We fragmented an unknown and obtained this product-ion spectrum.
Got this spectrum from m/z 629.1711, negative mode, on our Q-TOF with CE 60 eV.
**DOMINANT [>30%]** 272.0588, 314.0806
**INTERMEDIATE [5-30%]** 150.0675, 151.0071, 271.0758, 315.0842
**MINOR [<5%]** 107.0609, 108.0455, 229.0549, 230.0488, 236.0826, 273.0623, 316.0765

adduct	[2M-H]-
formula	C15H14ClN5O
smiles	N#Cc1ccc(Cl)cc1N1CCC(c2cc(O)nc(N)n2)C1
name	2-[3-(2-amino-6-hydroxypyrimidin-4-yl)pyrrolidin-1-yl]-4-chlorobenzonitrile
